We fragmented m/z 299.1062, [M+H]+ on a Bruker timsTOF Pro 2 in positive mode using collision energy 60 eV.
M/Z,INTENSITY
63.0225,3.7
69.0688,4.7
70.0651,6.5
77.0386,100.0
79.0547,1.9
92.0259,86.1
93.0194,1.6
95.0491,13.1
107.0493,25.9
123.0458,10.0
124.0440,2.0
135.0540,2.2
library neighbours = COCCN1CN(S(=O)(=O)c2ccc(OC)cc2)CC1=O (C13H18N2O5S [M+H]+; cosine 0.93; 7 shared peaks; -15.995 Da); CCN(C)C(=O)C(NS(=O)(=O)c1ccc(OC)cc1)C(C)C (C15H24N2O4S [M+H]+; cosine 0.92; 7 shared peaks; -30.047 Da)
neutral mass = 298.0987
candidate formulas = C13H18N2O4S (+0.7 ppm), C16H17F3S (-4.6 ppm), C11H21ClFN2O2P (-8.0 ppm); 46 CHNOPSFCl formulas within 10 ppm
formula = C13H18N2O4S
smiles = COc1ccc(S(=O)(=O)NC2(CC(N)=O)CCC2)cc1
